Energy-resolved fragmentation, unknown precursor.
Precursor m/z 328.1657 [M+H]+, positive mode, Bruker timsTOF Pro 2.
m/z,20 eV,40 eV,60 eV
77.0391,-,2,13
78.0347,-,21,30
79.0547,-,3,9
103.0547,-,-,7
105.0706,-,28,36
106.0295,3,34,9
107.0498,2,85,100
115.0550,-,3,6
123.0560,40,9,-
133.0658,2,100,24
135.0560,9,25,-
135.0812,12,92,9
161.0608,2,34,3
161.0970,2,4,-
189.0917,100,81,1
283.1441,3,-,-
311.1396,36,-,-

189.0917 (C12H13O2+) dominates at low energy and 107.0498 (C7H7O+) at high energy.
1. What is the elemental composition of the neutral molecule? C18H21N3O3
2. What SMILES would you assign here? CCOc1ccc(CC(CNC(=O)c2ccccn2)C(N)=O)cc1
